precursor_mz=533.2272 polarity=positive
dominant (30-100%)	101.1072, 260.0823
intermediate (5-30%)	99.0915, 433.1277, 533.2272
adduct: [M+H]+
neutral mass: 532.2198
candidate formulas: C29H27F3N6O (+0.1 ppm), C22H39ClF2N2O6S (+2.6 ppm), C20H34Cl2F4N8 (-3.8 ppm), C18H35F2N6O8P (-4.3 ppm); 200 CHNOPSFCl formulas within 5 ppm
formula: C29H27F3N6O
rdbe: 18
smiles: Cc1ccc(C(=O)Nc2ccc(CN3CCN(C)CC3)c(C(F)(F)F)c2)cc1C#Cc1cnc2[nH]ncc2c1
instrument: Orbitrap ID-X
collision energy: NCE 20%
